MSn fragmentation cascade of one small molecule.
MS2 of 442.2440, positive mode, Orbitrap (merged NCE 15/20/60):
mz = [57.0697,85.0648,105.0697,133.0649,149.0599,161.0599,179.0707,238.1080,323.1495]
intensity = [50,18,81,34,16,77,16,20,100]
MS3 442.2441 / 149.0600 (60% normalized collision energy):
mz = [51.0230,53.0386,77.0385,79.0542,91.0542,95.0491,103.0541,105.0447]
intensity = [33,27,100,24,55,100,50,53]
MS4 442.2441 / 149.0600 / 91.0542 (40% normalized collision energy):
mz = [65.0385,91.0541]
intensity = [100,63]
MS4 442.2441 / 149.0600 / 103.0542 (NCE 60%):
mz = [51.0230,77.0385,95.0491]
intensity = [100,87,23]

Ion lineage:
C22H36NO8+, minus C13H27NO6 gives C9H9O2+, minus C2H2O2 gives C7H7+
C22H36NO8+, minus C13H27NO6 gives C9H9O2+, minus CH2O2 gives C8H7+
- What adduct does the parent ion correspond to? [M+NH4]+
- Formula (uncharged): C22H32O8
- So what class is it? Monoterpenoids
- Connectivity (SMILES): CC(=O)OC1CC2C(COC(=O)CC(C)C)=COC(OC(=O)CC(C)C)C2C12CO2
- Common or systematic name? Didrovaltrate
- Best-documented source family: Caprifoliaceae
